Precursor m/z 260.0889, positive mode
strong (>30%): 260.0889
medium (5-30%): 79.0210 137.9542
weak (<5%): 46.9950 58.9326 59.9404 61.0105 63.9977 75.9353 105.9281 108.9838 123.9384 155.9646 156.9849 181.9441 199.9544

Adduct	[M+Na]+
Formula	C12H15NO4
Instrument	Orbitrap ID-X, MSn scans merged into one pseudo-MS2
Collision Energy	stepped or merged NCE 20/30/40/60
